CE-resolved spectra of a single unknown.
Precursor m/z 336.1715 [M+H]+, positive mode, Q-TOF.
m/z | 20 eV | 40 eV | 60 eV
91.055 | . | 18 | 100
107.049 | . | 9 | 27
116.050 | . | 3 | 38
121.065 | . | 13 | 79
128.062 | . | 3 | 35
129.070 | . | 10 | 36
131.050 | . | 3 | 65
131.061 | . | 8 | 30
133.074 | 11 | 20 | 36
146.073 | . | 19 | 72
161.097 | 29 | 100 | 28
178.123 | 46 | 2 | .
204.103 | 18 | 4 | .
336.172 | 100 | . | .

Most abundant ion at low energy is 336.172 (C20H22N3O2+); at high energy it is 91.055 (C7H7+).
{"fragments": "204.103 C12H14NO2+; 178.123 C11H16NO+; 161.097 C11H13O+; 146.073 C8H8N3+; 131.061 C8H7N2+; 131.050 C9H7O+; 129.070 C10H9+; 128.062 C10H8+", "formula": "C20H21N3O2", "smiles": "c1cc2[nH]ccc2cc1NC(=O)N1CCCC1c1cccc(OC)c1"}
